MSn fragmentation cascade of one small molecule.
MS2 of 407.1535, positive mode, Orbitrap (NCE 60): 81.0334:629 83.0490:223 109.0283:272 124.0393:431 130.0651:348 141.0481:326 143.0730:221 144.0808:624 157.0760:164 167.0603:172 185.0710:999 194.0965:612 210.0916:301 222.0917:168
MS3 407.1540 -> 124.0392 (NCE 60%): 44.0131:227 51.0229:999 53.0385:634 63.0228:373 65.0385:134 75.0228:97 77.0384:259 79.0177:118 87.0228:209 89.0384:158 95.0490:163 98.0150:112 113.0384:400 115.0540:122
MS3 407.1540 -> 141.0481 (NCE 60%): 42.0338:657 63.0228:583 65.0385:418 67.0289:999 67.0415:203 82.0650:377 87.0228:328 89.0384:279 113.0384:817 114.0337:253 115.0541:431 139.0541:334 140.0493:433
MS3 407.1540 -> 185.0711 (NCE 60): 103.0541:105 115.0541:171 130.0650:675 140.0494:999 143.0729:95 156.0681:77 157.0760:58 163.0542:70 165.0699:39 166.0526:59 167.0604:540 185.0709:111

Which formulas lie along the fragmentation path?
C22H23N4O2S+ -(C16H17N3S)-> C6H6NO2+
C22H23N4O2S+ -(C16H14N2O2)-> C6H9N2S+
C22H23N4O2S+ -(C11H14N2OS)-> C11H9N2O+
So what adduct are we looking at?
[M+H]+
Empirical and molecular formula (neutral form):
C22H22N4O2S
Identify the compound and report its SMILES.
c1[nH]c2ccccc2c1CCNC(=O)c1ccc(CSc2nc(C)cc(C)n2)o1
Assigned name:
5-{[(4,6-dimethylpyrimidin-2-yl)sulfanyl]methyl}-N-[2-(1H-indol-3-yl)ethyl]furan-2-carboxamide
